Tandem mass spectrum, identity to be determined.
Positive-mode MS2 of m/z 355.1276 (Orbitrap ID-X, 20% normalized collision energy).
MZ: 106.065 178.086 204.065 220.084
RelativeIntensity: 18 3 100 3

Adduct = [M+H]+
Formula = C19H18N2O5
Smiles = COc1ccc(OC)c2[nH]c(C(=O)NC(C(=O)O)c3ccccc3)cc12
